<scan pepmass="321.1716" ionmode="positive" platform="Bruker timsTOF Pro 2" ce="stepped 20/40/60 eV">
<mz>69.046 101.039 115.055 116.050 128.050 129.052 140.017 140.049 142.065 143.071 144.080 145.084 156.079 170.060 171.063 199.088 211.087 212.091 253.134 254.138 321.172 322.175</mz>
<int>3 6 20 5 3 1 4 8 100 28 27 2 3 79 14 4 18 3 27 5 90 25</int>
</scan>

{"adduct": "[M+H]+", "candidate_formulas": "C11H22ClFN8 (+1.0 ppm), C19H20N4O (+1.9 ppm), C18H24O5 (+6.1 ppm); 30 CHNOPSFCl formulas within 10 ppm", "formula": "C19H20N4O", "smiles": "Cc1cc(C(=O)N2CCC(n3ccnc3)CC2)c2ccccc2n1"}
